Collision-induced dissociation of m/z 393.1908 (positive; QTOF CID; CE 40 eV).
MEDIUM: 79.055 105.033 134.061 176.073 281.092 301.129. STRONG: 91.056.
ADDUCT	[M+H]+
FORMULA	C22H24N4O3
SMILES	CC(=O)NCc1ccc(-c2nc(C3CN(Cc4ccccc4)CCO3)no2)cc1
